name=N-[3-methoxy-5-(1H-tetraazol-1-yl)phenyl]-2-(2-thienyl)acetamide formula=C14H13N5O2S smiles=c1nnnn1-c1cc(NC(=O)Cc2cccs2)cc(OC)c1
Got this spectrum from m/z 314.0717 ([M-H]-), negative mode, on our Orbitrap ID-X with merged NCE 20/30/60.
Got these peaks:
major:
147.0434 162.0665 173.0228 188.0457 314.0708 [C14H12N5O2S-]
moderate:
96.0038 [C5H4S-] 97.0113 [C5H5S-] 122.9905 [C6H3OS-] 131.0251 146.0361 [C7H4N3O-] 174.0304 271.0413
